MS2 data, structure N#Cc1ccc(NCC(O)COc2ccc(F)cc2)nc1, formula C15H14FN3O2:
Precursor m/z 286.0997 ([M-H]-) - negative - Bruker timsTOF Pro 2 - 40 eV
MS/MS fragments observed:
91.0188|5% C6H3O-,91.0302|14% C5H3N2-,111.0254|100% C6H4FO-,117.0465|7%,
144.0565|3% C8H6N3-
CCS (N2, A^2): 167.7
